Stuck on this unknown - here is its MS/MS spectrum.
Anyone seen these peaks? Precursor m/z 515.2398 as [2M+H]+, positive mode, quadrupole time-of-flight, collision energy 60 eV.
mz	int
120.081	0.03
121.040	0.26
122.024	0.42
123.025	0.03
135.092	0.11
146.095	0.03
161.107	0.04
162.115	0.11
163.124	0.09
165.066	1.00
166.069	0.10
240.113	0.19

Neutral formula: C14H15N3O2
Resolved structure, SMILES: C(=O)(c1cccnc1O)N1CCn2cccc2C1C
Name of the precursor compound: 3-{1-methyl-1H,2H,3H,4H-pyrrolo[1,2-a]pyrazine-2-carbonyl}pyridin-2-ol
